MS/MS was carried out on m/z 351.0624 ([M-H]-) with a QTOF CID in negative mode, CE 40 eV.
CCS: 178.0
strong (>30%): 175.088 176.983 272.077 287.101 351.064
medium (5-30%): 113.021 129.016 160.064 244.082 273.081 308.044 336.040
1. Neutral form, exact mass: 352.0693
2. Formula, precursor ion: C16H13F2N2O3S-
3. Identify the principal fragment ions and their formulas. 176.983 C6H3F2O2S-; 175.088 C10H11N2O-; 160.064 C9H8N2O-
4. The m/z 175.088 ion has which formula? C10H11N2O-
5. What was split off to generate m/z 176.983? C10H10N2O
6. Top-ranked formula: C16H14F2N2O3S
7. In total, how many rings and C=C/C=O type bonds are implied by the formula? 10
8. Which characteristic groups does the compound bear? lactam; aniline nitrogen; sulfonamide; benzene ring; aryl fluoride
9. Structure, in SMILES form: c1cc2c(cc1NS(=O)(=O)c1cc(F)cc(F)c1)CCC(=O)N2C
